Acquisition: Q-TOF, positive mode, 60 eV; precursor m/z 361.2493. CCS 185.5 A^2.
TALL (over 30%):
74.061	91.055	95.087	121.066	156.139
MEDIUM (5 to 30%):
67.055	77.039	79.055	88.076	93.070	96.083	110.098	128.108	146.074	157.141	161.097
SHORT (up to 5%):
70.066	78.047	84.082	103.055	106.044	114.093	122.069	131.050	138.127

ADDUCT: [M+H]+
FORMULA: C21H32N2O3
SMILES: C1(C2CCC2)COCCN(C(=O)NCC(C)Cc2ccc(OC)cc2)C1
NAME: 6-cyclobutyl-N-{2-[(4-methoxyphenyl)methyl]propyl}-1,4-oxazepane-4-carboxamide
